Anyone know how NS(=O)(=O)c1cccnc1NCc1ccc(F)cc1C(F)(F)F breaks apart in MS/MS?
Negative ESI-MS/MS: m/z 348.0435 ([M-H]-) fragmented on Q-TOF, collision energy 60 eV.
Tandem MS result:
large (30-100%) | 93.047; 118.041; 123.006; 143.011; 163.018; 182.003
medium (5-30%) | 77.966; 79.983; 91.030; 96.999; 107.052; 157.009
Collision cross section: 169.7
